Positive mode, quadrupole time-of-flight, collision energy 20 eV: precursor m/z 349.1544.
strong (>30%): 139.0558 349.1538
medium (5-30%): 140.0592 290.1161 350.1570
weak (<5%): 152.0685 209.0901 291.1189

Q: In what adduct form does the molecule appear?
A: [M+H]+
Q: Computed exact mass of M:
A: 348.1461
Q: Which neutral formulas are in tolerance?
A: C16H20F4N2O2 (+3.0 ppm), C16H23F3N2OS (-3.4 ppm), C10H22F2N4O7 (+4.2 ppm), C14H28F3O2PS (-8.2 ppm), C17H24N4S2 (+8.3 ppm); 68 CHNOPSFCl formulas within 10 ppm
Q: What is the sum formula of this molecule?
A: C16H20F4N2O2
Q: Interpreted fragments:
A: 290.1161 C14H16F4NO+, 209.0901 C8H12F3N2O+, 139.0558 C8H8FO+
Q: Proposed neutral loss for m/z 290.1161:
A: C2H5NO
Q: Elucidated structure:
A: COc1cccc(CN2CC(NC(C)=O)CCC2C(F)(F)F)c1F
Q: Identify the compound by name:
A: N-{1-[(2-fluoro-3-methoxyphenyl)methyl]-6-(trifluoromethyl)piperidin-3-yl}acetamide
